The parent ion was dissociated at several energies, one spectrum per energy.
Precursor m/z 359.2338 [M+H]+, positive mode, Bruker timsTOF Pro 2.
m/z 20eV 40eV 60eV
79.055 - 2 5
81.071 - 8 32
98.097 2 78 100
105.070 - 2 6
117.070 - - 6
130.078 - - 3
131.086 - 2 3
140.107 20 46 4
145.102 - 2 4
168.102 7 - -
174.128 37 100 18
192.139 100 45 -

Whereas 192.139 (C12H18NO+) is the most intense fragment under gentle conditions, 98.097 (C6H12N+) prevails under harsh ones.
FRAGMENTS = 192.139 C12H18NO+, 174.128 C12H16N+, 140.107 C8H14NO+, 98.097 C6H12N+, 81.071 C6H9+
FORMULA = C21H30N2O3
SMILES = CC(=O)NC(C(=O)N1CCC(c2ccccc2CO)CC1)C1CCCC1
